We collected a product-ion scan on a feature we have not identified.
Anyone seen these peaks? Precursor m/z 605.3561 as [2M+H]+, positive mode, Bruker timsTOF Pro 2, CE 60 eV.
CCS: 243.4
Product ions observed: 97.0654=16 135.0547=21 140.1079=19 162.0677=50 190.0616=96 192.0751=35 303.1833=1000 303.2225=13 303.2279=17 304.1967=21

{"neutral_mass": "302.1743", "precursor_ion": "C32H45N8O4+", "formula": "C16H22N4O2", "rdbe": "8", "smiles": "COc1ccc2nc(C)c(C(=O)N3CCCC3C(C)C)n2n1", "name": "1-{6-methoxy-2-methylimidazo[1,2-b]pyridazine-3-carbonyl}-2-(propan-2-yl)pyrrolidine"}
